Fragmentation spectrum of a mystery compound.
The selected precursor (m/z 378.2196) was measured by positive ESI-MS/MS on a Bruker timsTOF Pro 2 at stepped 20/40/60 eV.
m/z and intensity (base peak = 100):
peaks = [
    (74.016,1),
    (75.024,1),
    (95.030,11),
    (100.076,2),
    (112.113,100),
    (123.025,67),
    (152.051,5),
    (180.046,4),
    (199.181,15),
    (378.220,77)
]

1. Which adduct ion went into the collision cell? [M+H]+
2. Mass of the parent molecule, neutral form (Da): 377.2115
3. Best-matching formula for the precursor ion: C20H29FN3O3+
4. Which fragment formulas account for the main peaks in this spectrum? 199.181 C11H23N2O+; 180.046 C9H7FNO2+; 152.051 C8H7FNO+; 123.025 C7H4FO+; 112.113 C7H14N+; 95.030 C6H4F+
5. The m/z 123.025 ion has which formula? C7H4FO+
6. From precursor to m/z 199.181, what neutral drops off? C9H6FNO2
7. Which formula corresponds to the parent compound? C20H28FN3O3
8. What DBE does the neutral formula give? 8
9. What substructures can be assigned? amide, tertiary amine, benzene ring, piperidine, morpholine, aryl fluoride
10. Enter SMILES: O=C(NCC(=O)N1CCC(CCN2CCOCC2)CC1)c1ccc(F)cc1
